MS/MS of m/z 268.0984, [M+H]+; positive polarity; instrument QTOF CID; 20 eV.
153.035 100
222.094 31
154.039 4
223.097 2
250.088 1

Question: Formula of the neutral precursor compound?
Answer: C13H14FNO4
Question: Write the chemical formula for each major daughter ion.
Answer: 222.094 C12H13FNO2+; 153.035 C8H6FO2+
Question: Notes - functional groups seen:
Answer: carboxylic acid; amide; methoxy; benzene ring; aryl fluoride
Question: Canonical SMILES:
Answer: COc1cccc(C(=O)NC2(C(=O)O)CCC2)c1F
Question: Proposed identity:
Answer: 1-(2-fluoro-3-methoxybenzamido)cyclobutane-1-carboxylic acid
